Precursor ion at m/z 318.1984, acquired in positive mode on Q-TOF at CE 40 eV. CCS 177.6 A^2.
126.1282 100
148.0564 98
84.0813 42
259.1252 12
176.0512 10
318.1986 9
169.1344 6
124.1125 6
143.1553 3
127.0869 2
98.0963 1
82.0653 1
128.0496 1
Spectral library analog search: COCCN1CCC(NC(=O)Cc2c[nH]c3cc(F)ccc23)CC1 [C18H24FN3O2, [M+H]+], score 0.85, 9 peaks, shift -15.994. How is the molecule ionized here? [M+H]+. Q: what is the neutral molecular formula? C18H24FN3O. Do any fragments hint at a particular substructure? 84.0813 = tetrahydropyridinium (piperidine type). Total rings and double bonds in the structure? 8. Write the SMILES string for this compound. c12cc(F)ccc1c(CC(=O)NC1CCN(C(C)C)CC1)c[nH]2.
